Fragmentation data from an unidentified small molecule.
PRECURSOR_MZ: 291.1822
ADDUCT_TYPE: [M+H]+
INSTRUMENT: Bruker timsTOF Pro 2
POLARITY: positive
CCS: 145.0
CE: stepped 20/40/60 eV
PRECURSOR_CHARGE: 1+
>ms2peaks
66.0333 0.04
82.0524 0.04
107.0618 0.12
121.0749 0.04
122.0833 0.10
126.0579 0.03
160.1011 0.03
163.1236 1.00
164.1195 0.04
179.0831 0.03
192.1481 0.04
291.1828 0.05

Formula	C15H22N4O2
Smiles	CC1(C)CN(C(=O)C2(O)CNC2)C1c1nccn1C1CC1
Name	3-[2-(1-cyclopropyl-1H-imidazol-2-yl)-3,3-dimethylazetidine-1-carbonyl]azetidin-3-ol
